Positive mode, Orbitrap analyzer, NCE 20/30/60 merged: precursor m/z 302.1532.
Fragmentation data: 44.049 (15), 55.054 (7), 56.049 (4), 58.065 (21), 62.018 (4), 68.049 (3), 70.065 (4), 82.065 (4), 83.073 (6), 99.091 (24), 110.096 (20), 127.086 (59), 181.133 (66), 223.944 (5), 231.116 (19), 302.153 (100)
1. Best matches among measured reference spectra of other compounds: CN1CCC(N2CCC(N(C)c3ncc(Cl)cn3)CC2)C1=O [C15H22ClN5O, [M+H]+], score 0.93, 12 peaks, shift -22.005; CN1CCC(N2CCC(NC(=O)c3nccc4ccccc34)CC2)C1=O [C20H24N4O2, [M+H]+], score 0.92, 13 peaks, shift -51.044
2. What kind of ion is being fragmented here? [M+H]+
3. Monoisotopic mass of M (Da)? 301.1460
4. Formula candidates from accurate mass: C13H23N3O3S (-0.3 ppm), C12H25ClFNO4 (+1.0 ppm), C11H25FNO5P (+1.6 ppm); 15 CHNOPSFCl formulas within 5 ppm
5. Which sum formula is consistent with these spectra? C13H23N3O3S
6. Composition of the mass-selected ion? C13H24N3O3S+
7. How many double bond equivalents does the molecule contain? 4
8. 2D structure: O=C1C(N2CCC(NS(=O)(=O)C3CC3)CC2)CCN1C
